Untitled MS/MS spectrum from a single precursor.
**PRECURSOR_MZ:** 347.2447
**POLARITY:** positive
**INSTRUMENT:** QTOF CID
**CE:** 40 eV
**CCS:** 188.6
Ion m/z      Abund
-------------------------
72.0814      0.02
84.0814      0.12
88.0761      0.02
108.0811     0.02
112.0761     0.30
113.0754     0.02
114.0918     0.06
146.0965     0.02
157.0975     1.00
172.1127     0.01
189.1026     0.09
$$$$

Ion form [M+H]+; neutral M computed as 347.2447 - 1.0073 = 346.2374.
Only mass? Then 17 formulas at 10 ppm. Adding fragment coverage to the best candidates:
C19H30N4O2 +1.6 ppm, 99%
C16H31FN4O3 -1.7 ppm, 93%
C12H27FN10O +6.0 ppm, 93%
Consensus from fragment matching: C19H30N4O2 (+1.6 ppm error, RDBE 7).
Explained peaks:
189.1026 C11H13N2O+, loss of C8H18N2O
157.0975 C7H13N2O2+, loss of C12H18N2
114.0918 C6H12NO+, loss of C13H19N3O
112.0761 C6H10NO+, loss of C13H21N3O
84.0814 C5H10N+, loss of C14H21N3O2; tetrahydropyridinium (piperidine type)
Fragmentation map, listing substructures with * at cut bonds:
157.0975 *C(=O)NCC1CN(C)CCO1
114.0918 *CC1CN(C)CCO1
112.0761 *CC1CN(C)CCO1
84.0814 *C1CCN(*)CC1
Everything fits 4-[methyl(phenyl)amino]-N-[(4-methylmorpholin-2-yl)methyl]piperidine-1-carboxamide, C19H30N4O2, SMILES CN1CCOC(CNC(=O)N2CCC(N(C)c3ccccc3)CC2)C1.
